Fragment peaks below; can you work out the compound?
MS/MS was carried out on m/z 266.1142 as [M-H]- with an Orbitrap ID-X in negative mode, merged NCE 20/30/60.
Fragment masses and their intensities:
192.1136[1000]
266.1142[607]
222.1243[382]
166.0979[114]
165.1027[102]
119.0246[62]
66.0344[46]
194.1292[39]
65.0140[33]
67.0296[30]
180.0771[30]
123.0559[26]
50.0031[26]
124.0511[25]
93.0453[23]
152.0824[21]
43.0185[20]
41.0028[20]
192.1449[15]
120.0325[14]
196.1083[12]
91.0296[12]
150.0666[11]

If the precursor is [M-H]-, then M = 266.1142 + 1.0073 = 267.1215 Da.
Even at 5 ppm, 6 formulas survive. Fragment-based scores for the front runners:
C10H19F2N3OS -0.8 ppm, 25%
C7H18ClN7O2 +1.6 ppm, 54%
C12H17N3O4 -1.6 ppm, 99%
m/z 194.1292 fits C12H17N3O4 (as C10H16N3O-) and rules out C7H18ClN7O2.
Final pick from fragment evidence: C12H17N3O4, at -1.6 ppm, RDBE 6.
Formulas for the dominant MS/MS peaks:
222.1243 C11H16N3O2-, loss of carbon dioxide (CO2)
194.1292 C10H16N3O-, loss of C2O3
192.1136 C10H14N3O-, loss of C2H2O3
166.0979 C8H12N3O-, loss of C4H4O3
119.0246 C6H3N2O-, loss of C6H13NO3
66.0344 C4H4N-, loss of C8H12N2O4
65.0140 C3HN2-, loss of C9H15NO4
Substructure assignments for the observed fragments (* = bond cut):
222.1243 *CN(CCC)C(=O)c1cnc2n1CCOC2
Spectrum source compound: CCCN(CC(=O)O)C(=O)c1cnc2n1CCOC2, C12H17N3O4.
